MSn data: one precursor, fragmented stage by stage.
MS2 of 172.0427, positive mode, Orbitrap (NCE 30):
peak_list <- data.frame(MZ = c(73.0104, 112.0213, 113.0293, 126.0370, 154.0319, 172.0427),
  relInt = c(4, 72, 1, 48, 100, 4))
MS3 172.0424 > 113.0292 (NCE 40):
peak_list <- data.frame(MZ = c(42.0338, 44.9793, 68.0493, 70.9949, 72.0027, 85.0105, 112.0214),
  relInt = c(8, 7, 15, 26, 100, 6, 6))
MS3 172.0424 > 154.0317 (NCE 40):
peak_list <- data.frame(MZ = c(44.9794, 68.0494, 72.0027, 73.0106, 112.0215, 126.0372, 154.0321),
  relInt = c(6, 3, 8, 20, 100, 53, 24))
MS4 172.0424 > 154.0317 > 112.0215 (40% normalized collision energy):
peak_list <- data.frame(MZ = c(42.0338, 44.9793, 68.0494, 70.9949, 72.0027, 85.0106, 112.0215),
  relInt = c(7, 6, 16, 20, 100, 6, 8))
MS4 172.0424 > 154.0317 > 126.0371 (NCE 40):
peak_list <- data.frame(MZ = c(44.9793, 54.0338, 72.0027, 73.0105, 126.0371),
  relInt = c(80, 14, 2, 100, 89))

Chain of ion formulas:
C7H10NO2S+ -(C2H3O2)-> C5H7NS+
C7H10NO2S+ -(H2O)-> C7H8NOS+ -(C2H2O)-> C5H6NS+
C7H10NO2S+ -(H2O)-> C7H8NOS+ -(CO)-> C6H8NS+
Adduct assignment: [M+H]+. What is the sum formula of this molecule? C7H9NO2S. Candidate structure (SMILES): Cc1csc(CCC(=O)O)n1.
